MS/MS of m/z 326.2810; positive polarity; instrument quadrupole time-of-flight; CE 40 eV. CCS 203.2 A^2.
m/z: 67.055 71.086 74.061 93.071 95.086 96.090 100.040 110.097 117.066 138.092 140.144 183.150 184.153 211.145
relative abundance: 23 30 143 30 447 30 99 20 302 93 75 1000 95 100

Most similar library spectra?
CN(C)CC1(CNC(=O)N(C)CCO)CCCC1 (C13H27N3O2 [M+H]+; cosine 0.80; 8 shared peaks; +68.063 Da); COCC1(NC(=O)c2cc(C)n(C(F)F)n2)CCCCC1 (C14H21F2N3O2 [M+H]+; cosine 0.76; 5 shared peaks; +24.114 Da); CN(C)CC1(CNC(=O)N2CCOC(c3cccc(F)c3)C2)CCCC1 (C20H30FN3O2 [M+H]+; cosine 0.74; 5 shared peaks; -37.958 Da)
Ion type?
[M+H]+
Formulas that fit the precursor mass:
C18H35N3O2 (+2.4 ppm), C11H32FN9O (+7.2 ppm), C13H33F2N7 (-8.7 ppm), C16H34F3N3 (+10.0 ppm); 5 CHNOPSFCl formulas within 10 ppm
Assigned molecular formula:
C18H35N3O2
List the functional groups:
tertiary amine, urea
Elucidated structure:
CCC(C)(C)OC1CN(C(=O)NC2CCC(CN(C)C)CC2)C1
